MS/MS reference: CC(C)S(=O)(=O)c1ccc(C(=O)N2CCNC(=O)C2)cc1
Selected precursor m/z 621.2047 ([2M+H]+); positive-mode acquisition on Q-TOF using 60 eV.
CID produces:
|mz|Int.|annotation|
|:---|:---|:---|
|121.0279|39||
|134.0798|22||
|168.9947|73|C7H5O3S+|
|211.0430|260|C10H11O3S+|
|212.0385|366|C9H10NO3S+|
|223.0527|22|C10H11N2O2S+|
|254.0850|1000|C12H16NO3S+|
|283.1107|28|C13H19N2O3S+|
Collision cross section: 229.4
